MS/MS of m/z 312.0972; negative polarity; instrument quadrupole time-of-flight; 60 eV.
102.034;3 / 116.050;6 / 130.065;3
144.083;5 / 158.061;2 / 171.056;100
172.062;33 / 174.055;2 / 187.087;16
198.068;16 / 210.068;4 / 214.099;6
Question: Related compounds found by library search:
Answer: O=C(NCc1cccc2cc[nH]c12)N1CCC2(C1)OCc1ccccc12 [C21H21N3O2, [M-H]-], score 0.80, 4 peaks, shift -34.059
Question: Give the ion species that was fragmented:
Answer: [M-H]-
Question: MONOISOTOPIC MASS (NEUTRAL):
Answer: 313.1038
Question: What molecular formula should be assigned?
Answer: C14H14F3N3O2
Question: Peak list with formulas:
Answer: 214.099 C12H12N3O-; 198.068 C11H8N3O-; 116.050 C8H6N-
Question: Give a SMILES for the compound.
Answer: CC(C)c1ccc(C(=O)NCc2nc(C(F)(F)F)no2)cc1
